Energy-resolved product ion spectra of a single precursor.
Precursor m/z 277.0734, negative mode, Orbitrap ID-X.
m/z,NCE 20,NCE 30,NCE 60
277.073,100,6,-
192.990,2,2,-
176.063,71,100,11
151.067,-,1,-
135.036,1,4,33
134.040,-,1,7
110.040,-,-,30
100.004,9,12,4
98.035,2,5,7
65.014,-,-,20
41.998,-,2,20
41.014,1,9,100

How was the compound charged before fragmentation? [M-H]-
Top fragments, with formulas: 176.063 C9H7FN3-; 100.004 C3H2NO3-; 65.014 C3HN2-; 41.998 CNO-
Elemental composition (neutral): C12H11FN4O3
Translate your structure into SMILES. Cc1nc(C(=O)NCC(=O)O)nn1-c1ccc(F)cc1
